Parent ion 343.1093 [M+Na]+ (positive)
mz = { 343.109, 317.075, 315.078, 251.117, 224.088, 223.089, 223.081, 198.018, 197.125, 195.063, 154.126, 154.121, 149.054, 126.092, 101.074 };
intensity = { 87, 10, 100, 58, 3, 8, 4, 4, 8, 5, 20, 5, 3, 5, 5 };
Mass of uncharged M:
320.1195
Molecular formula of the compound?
C16H20N2O3S
List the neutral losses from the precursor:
C2H4 (ethylene) to 315.078
Assigned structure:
O=C(CCN1CCCS1(=O)=O)N1C2CCC1c1ccccc12
MS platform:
Bruker timsTOF Pro 2
CE:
40 eV
CCS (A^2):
178.7
